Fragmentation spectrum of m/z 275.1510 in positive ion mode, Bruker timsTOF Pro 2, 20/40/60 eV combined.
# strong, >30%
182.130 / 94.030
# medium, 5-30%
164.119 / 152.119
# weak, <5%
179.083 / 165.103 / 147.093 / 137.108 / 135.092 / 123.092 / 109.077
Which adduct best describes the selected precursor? [M+H]+. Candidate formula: C14H18N4O2. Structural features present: amide; pyrazole. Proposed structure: CCn1cc(C2OCCC2NC(=O)c2cc[nH]c2)cn1.
